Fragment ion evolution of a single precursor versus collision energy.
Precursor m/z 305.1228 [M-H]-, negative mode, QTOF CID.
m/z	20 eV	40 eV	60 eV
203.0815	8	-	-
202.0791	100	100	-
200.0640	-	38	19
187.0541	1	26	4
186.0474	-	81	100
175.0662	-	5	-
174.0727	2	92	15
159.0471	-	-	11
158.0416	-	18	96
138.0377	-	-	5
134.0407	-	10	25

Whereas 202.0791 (C11H9FN3-) is the most intense fragment under gentle conditions, 186.0474 (C10H5FN3-) prevails under harsh ones.
{"fragments": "202.0791 C11H9FN3-, 186.0474 C10H5FN3-, 174.0727 C11H9FN-", "formula": "C15H16F2N4O", "smiles": "c1(Cn2ncc(C)c2NC(=O)NC2CC2)cc(F)ccc1F"}
